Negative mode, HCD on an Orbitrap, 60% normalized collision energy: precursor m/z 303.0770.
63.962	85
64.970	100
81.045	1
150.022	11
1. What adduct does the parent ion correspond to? [M-H]-
2. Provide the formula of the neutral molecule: C10H16N4O5S
3. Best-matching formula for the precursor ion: C10H15N4O5S-
4. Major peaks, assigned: 150.022 C4H8NO3S-; 64.970 HO2S-; 63.962 O2S-
5. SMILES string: Cn1nccc1C(NS(=O)(=O)N1CCOCC1)C(=O)O
